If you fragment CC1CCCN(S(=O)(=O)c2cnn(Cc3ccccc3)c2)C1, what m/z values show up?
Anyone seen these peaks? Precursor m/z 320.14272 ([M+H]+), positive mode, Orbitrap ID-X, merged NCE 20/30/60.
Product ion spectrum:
320.14264 24 C16H22N3O2S+
221.03790 33 C10H9N2O2S+
99.10390 4 C6H13N+
98.09607 25 C6H12N+
91.05390 100 C7H7+
84.08044 8 C5H10N+
70.06483 2 C4H8N+
65.03830 2 C5H5+
56.04923 2 C3H6N+
44.04934 3 C2H6N+
